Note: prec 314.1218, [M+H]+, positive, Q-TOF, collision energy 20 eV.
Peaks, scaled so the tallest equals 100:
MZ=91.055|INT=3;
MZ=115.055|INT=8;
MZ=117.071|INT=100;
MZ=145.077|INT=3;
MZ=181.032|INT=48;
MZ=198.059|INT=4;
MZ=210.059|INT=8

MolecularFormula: C18H19NO2S. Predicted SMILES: c1cccc2c1C(CNS(=O)(=O)c1ccc3c(c1)CCC3)C2.
